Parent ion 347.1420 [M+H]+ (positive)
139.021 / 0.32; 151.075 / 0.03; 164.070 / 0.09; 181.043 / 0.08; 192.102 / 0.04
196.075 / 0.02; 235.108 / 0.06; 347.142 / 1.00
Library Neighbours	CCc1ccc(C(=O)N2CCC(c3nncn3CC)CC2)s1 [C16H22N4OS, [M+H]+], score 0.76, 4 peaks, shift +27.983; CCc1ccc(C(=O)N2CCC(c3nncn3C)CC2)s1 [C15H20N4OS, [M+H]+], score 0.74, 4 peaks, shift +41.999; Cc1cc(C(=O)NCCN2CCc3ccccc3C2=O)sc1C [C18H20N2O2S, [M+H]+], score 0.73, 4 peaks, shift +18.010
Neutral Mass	346.1351
Formula	C18H22N2O3S
Smiles	C(C)Oc1ccc(C=NNC(=O)c2csc(C)c2C)c(OCC)c1
Instrument	Orbitrap ID-X
Collision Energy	20% (normalized)
